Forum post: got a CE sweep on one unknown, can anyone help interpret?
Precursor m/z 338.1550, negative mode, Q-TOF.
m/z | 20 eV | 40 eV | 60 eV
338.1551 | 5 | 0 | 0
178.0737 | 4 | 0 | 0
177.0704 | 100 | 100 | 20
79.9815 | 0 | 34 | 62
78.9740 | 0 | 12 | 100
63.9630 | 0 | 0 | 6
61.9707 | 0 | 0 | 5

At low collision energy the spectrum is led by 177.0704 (C6H13N2O2S-); at high energy, 78.9740 (HNO2S-) takes over.
{"adduct": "[M-H]-", "fragments": "177.0704 C6H13N2O2S-; 79.9815 H2NO2S-; 78.9740 HNO2S-", "formula": "C16H25N3O3S", "smiles": "CCc1ccccc1CNC(=O)N1CCC(CS(N)(=O)=O)CC1"}
